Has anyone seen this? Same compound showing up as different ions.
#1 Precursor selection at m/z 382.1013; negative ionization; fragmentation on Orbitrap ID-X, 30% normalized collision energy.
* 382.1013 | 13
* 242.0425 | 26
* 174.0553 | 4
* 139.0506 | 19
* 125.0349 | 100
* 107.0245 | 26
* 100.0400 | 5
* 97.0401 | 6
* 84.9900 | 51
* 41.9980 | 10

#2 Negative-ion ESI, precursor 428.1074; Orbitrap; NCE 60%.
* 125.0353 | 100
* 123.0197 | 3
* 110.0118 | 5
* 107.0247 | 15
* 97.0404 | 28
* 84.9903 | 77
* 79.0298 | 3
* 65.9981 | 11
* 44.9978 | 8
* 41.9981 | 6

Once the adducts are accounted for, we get 383.1086 from 382.1013 as [M-H]-; 383.1092 from 428.1074 as [M+HCOO]-.
FORMULA	C17H16F3N3O4
FRAGMENTS	from the [M-H]- precursor, 139.0506 C6H7N2O2-, 125.0349 C5H5N2O2-, 107.0245 C5H3N2O-, 84.9900 CF3O-, 41.9980 CNO-
SMILES	COC(=O)c1cnn(CC(=O)NC2(c3ccc(OC(F)(F)F)cc3)CC2)c1
